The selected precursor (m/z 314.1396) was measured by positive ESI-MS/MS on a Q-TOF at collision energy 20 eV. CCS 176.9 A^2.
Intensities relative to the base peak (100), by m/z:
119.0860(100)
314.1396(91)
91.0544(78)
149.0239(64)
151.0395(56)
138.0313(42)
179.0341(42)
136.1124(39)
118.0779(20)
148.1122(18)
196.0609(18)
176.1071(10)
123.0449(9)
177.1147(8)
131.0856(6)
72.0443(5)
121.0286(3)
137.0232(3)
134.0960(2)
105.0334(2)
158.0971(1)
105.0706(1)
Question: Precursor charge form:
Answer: [M+H]+
Question: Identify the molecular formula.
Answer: C18H19NO4
Question: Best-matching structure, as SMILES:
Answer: CC(CNC(=O)COc1ccc2c(c1)OCO2)c1ccccc1
